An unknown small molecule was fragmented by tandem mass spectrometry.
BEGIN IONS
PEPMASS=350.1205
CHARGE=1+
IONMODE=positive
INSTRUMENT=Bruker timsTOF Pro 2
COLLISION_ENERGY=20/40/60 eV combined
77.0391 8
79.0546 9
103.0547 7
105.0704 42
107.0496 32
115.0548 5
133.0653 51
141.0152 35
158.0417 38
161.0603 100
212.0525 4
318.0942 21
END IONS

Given [M+H]+, one obtains M = 350.1205 - 1.0073 = 349.1132 Da.
Of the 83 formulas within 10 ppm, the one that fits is C18H17F2NO4 (+1.9 ppm, RDBE 10).
Product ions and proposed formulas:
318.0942 C17H14F2NO3+, loss of methanol (CH4O)
158.0417 C7H6F2NO+, loss of C11H12O3
141.0152 C7H3F2O+, loss of C11H15NO3
133.0653 C9H9O+, loss of C9H9F2NO3
107.0496 C7H7O+, loss of C11H11F2NO3; hydroxybenzyl
105.0704 C8H9+, loss of C10H9F2NO4
103.0547 C8H7+, loss of C10H11F2NO4
79.0546 C6H7+, loss of C12H11F2NO4
77.0391 C6H5+, loss of C12H13F2NO4; phenyl
Here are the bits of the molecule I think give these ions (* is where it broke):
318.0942 *C(=O)C(CNC(=O)c1c(F)cccc1F)Cc1ccc(O)cc1
158.0417 *NC(=O)c1c(F)cccc1F
141.0152 *C(=O)c1c(F)cccc1F
133.0653 *CC(*)Cc1ccc(O)cc1
So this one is methyl 3-[(2,6-difluorophenyl)formamido]-2-[(4-hydroxyphenyl)methyl]propanoate, C18H17F2NO4, with SMILES c1cc(CC(CNC(=O)c2c(F)cccc2F)C(=O)OC)ccc1O.
